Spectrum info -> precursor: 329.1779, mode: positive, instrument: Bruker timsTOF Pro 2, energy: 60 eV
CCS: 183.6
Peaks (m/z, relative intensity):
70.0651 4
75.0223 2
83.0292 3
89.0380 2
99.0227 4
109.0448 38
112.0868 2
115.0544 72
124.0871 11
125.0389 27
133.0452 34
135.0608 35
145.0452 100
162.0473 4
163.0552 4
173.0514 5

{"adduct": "[M+H]+", "neutral_mass": "328.1699", "precursor_ion": "C18H22FN4O+", "fragments": "145.0452 C10H6F+; 135.0608 C9H8F+; 133.0452 C9H6F+; 115.0544 C9H7+; 109.0448 C7H6F+", "diagnostic_ions": "109.0448 = fluorobenzyl", "formula": "C18H21FN4O", "rdbe": "10", "groups": "amide, benzene ring, aryl fluoride", "smiles": "CC(C)c1nnc2n1CCN(C(=O)C1CC1c1ccc(F)cc1)C2", "name": "7-[2-(4-fluorophenyl)cyclopropanecarbonyl]-3-(propan-2-yl)-5H,6H,7H,8H-[1,2,4]triazolo[4,3-a]pyrazine"}
